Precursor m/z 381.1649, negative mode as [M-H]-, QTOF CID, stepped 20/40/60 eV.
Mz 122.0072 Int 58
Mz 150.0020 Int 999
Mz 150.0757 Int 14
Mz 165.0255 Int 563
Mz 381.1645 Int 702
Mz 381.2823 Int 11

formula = C22H26N2O2S
precursor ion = C22H25N2O2S-
fragments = 165.0255 C8H7NOS-; 150.0020 C7H4NOS-; 122.0072 C6H4NS-
groups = amide, thioether, benzene ring
smiles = CC(=O)Nc1ccc(SCC(=O)NC(C)c2ccc3c(c2)CCCC3)cc1
name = 2-[(4-acetamidophenyl)sulfanyl]-N-[1-(5,6,7,8-tetrahydronaphthalen-2-yl)ethyl]acetamide
